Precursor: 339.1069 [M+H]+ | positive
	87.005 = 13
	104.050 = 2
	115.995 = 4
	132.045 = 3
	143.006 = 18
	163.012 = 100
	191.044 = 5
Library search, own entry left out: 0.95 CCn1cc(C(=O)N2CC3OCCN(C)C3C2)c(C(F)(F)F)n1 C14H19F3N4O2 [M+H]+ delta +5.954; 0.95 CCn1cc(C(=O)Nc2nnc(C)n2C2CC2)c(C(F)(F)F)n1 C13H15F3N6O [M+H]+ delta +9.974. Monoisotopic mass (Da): 338.0991. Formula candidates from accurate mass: C15H13F3N4O2 (+1.7 ppm), C13H18F3N2O3P (-3.2 ppm), C12H17F3N4O2S (-8.3 ppm), C15H19ClN4OS (+8.3 ppm); 87 CHNOPSFCl formulas within 10 ppm. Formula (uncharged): C15H13F3N4O2. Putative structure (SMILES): CCn1cc(C(=O)NCc2nc3ccccc3o2)c(C(F)(F)F)n1. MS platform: Bruker timsTOF Pro 2. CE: 60 eV. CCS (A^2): 174.0.
